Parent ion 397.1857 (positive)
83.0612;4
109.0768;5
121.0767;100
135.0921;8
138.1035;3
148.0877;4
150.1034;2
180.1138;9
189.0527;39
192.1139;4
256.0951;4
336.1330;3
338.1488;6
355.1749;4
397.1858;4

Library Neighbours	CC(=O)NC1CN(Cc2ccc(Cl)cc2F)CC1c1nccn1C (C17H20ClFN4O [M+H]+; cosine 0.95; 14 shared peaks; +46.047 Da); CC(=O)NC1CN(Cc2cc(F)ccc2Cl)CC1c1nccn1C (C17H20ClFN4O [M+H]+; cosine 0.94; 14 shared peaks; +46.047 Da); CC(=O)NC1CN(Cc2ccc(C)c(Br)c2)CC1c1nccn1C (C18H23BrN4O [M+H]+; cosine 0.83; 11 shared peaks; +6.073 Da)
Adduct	[M+H]+
Neutral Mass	396.1773
Candidate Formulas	C15H25N8O3P (-0.8 ppm), C21H27ClF2N2O (+1.1 ppm), C16H25ClN8O2 (-1.2 ppm), C19H23F3N4O2 (+2.8 ppm), C25H21FN4 (+8.6 ppm); 104 CHNOPSFCl formulas within 10 ppm
Formula	C19H23F3N4O2
Neutral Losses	C2H2O (ketene) to 355.1749
Smiles	CC(=O)NC1CN(Cc2cccc(OCC(F)(F)F)c2)CC1c1nccn1C
Name	N-[(3S,4R)-4-(1-methyl-1H-imidazol-2-yl)-1-{[3-(2,2,2-trifluoroethoxy)phenyl]methyl}pyrrolidin-3-yl]acetamide
Instrument	Bruker timsTOF Pro 2
Collision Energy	40 eV
Ccs	189.8
